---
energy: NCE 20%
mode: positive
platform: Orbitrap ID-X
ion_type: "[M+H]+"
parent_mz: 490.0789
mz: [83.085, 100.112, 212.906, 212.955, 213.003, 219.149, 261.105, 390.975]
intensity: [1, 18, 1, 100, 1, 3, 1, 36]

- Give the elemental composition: C22H24BrN3O3S
- Can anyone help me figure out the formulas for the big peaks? 390.975 C16H12BrN2O3S+, 212.955 C8H6BrO2+, 100.112 C6H14N+
- Structure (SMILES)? COc1ccc(C(=O)NC(=S)Nc2ccccc2C(=O)NC2CCCCC2)cc1Br
- Identified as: 3-bromo-N-[[2-(cyclohexylcarbamoyl)phenyl]carbamothioyl]-4-methoxybenzamide
